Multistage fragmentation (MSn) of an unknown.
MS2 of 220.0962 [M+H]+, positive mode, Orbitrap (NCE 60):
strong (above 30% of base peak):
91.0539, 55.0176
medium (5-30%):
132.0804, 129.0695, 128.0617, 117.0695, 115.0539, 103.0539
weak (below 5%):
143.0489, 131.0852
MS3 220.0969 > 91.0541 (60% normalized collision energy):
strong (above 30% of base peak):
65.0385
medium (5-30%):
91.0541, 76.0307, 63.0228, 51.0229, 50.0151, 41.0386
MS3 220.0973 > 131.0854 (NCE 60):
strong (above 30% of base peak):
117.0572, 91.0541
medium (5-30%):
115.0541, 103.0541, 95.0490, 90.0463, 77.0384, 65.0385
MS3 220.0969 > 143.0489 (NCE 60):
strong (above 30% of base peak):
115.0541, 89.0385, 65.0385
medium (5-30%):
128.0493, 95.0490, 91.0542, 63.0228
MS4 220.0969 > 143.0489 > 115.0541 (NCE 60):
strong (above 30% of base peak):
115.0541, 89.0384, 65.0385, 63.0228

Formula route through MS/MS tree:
C12H14NO3+ -(C5H7NO3)-> C7H7+
C12H14NO3+ -(C2H3NO3)-> C10H11+
C12H14NO3+ -(C2H7NO2)-> C10H7O+ -(CO)-> C9H7+
{"formula": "C12H13NO3", "name": "6-oxo-3-phenylpiperidine-3-carboxylic acid", "smiles": "C1CC(=O)NCC1(C(=O)O)c1ccccc1"}
